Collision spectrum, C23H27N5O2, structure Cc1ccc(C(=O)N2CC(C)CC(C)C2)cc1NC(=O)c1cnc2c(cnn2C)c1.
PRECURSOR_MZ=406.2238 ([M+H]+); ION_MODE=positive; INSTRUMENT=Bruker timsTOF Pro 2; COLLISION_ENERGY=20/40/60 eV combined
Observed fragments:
large (30-100%):
160.052 293.104 406.225
medium (5-30%):
132.056 265.109
small (0-5%):
238.099 250.095
Collision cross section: 208.4
